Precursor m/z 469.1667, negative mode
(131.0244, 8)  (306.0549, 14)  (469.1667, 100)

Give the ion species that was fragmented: [M-H]-. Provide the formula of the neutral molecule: C22H26N6O4S. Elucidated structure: O=C(C1CCN(S(=O)(=O)c2ccc(-c3ccn[nH]3)o2)CC1)N1CCN(c2ccccn2)CC1. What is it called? 1-(1-{[5-(1H-PYRAZOL-5-YL)FURAN-2-YL]SULFONYL}PIPERIDINE-4-CARBONYL)-4-(PYRIDIN-2-YL)PIPERAZINE. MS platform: Orbitrap ID-X. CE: 20% (normalized).
